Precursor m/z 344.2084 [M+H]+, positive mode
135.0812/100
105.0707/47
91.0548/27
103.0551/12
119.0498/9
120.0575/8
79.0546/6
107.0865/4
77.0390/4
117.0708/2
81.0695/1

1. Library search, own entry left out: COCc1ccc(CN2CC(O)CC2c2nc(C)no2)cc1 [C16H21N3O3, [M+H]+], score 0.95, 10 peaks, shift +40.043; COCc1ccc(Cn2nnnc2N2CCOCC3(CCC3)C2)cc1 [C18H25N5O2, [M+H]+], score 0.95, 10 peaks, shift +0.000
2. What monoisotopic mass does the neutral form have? 343.2008
3. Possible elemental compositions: C18H25N5O2 (+0.9 ppm), C11H30FN7S2 (+6.7 ppm), C13H23F2N9 (-9.7 ppm); 28 CHNOPSFCl formulas within 10 ppm
4. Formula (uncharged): C18H25N5O2
5. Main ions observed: 135.0812 C9H11O+; 105.0707 C8H9+; 91.0548 C7H7+
6. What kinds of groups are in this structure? methoxy, benzene ring, morpholine
7. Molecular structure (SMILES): COCc1ccc(Cn2nnnc2N2CCOC3(CCCC3)C2)cc1
8. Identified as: 9-(1-{[4-(methoxymethyl)phenyl]methyl}-1H-1,2,3,4-tetrazol-5-yl)-6-oxa-9-azaspiro[4.5]decane
9. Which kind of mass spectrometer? Bruker timsTOF Pro 2
10. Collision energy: 40 eV
11. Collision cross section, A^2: 180.2
